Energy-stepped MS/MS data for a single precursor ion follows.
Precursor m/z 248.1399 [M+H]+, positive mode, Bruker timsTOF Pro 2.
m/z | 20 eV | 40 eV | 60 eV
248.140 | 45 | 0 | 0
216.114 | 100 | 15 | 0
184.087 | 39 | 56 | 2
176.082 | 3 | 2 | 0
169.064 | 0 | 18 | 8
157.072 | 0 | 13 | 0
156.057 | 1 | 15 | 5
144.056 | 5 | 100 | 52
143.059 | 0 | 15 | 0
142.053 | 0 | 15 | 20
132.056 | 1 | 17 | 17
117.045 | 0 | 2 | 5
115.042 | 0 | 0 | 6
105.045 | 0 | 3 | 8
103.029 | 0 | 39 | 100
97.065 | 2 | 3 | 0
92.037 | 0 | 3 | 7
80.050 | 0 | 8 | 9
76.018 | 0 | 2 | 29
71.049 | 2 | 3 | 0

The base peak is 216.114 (C12H14N3O+) when the collision energy is low and 103.029 (C6H3N2+) when it is high.
Q: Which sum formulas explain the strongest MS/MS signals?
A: 216.114 C12H14N3O+; 184.087 C11H10N3+; 156.057 C9H6N3+; 144.056 C8H6N3+; 143.059 C9H7N2+; 142.053 C9H6N2+; 132.056 C7H6N3+; 103.029 C6H3N2+
Q: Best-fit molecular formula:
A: C13H17N3O2
Q: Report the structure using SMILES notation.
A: COCC1CC(OC)CN1c1ccc(C#N)cn1
